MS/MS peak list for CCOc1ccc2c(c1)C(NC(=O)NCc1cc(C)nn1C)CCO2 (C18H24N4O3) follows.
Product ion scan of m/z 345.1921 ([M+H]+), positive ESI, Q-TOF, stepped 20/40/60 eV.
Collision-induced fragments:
77.039 58 C6H5+
91.055 48 C7H7+
93.070 55 C7H9+
97.077 117 C5H9N2+
103.055 102 C8H7+
109.076 304 C6H9N2+
121.065 277 C8H9O+
149.060 234 C9H9O2+
152.082 417 C7H10N3O+
169.109 57 C7H13N4O+
177.091 999 C11H13O2+
345.193 626 C18H25N4O3+
Ion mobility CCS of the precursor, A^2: 174.5
